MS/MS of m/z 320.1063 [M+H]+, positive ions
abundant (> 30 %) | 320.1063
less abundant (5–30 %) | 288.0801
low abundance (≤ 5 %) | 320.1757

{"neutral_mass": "319.0991", "formula": "C15H17N3O3S", "neutral_losses": "CH4O (methanol) to 288.0801", "smiles": "COC(=O)CSc1nc(N2CCOCC2)c2ccccc2n1", "instrument": "Orbitrap ID-X", "collision_energy": "20% (normalized)"}
